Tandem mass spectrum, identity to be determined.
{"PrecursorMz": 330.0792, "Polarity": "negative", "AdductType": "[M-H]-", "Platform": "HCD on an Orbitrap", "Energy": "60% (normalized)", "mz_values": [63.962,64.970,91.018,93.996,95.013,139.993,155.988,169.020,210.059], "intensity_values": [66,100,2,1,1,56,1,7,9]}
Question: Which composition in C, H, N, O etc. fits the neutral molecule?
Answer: C17H17NO4S
Question: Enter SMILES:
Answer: CN(C1CCc2ccccc21)S(=O)(=O)c1ccc(C(=O)O)cc1
